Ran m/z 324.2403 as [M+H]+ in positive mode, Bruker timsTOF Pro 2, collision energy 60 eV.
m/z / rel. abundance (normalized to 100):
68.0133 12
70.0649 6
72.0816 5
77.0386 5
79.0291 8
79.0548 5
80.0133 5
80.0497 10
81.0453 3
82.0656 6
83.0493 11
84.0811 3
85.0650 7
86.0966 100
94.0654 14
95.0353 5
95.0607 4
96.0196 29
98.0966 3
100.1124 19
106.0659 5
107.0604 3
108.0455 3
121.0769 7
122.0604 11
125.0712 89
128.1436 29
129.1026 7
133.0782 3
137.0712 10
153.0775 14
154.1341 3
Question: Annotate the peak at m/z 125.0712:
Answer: C6H9N2O+
Question: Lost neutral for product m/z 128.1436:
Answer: C8H12N4O2
Question: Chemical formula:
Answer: C16H29N5O2
Question: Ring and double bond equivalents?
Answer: 5
Question: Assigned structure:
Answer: CCCN(CC)CC(C)NC(=O)c1cn(C2CCOCC2)nn1
